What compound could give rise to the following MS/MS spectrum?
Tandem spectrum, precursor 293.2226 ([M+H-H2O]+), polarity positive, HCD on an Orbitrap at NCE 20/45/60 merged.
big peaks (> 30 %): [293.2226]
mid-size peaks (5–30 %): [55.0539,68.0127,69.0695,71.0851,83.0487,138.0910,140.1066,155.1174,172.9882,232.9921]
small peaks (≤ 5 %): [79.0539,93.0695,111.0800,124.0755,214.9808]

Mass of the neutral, [M+H-H2O]+ basis: 293.2226 + 17.0033 = 310.2259 Da
Exam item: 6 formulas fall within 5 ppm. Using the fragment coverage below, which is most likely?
C17H30N2O3 +0.8 ppm, 87%
C10H30N8OS -1.4 ppm, 22%
C11H31N6O2P +4.1 ppm, 64%
Looks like C17H30N2O3 is the answer: fragments fit, +0.8 ppm, RDBE 4.
Interpreting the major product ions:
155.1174 C8H15N2O+, loss of C9H14O
140.1066 C8H14NO+, loss of C9H15NO
138.0910 C8H12NO+, loss of C9H17NO
83.0487 C5H7O+, loss of C12H22N2O
69.0695 C5H9+, loss of C12H20N2O2
68.0127 C3H2NO+, loss of C14H27NO
55.0539 C4H7+, loss of C13H22N2O2
Pieces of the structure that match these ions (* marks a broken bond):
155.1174 *NNC1=CC(=O)CC(C)(C)C1
140.1066 *NC1=CC(=O)CC(C)(C)C1
138.0910 *NC1=CC(=O)CC(C)(C)C1
83.0487 *C(=O)CC(*)(C)C
The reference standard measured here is N'-(5,5-dimethyl-3-oxocyclohex-1-en-1-yl)-4-hydroxynonanehydrazide, C17H30N2O3, CCCCCC(O)CCC(=O)NNC1=CC(=O)CC(C)(C)C1.
